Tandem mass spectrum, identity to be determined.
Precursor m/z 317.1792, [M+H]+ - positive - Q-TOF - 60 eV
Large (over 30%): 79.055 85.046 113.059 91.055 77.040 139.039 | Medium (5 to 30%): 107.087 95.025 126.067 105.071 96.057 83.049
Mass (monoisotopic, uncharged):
316.1711
Parent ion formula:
C14H23F2N4O2+
Key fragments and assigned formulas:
85.046 C5H6F+; 83.049 C5H7O+
Fragment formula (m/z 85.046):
C5H6F+
Loss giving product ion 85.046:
C9H17FN4O2
Q: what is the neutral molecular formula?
C14H22F2N4O2
Note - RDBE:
5
Detected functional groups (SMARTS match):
methoxy, urea, pyrazole
Best-matching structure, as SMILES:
N(C(=O)NCCC1CCC(F)(F)CC1)c1cn(C)nc1OC
